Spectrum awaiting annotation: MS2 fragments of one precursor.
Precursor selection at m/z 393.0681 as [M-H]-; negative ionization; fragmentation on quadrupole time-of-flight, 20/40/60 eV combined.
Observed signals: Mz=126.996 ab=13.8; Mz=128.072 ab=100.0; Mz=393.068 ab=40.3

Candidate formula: C18H19ClN2O4S
Which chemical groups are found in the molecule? carboxylic acid, amide, benzene ring, pyrrolidine, thiazole, aryl chloride
Structure, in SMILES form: CC1(C(=O)O)CCN(C(=O)Cc2csc(COc3ccc(Cl)cc3)n2)C1
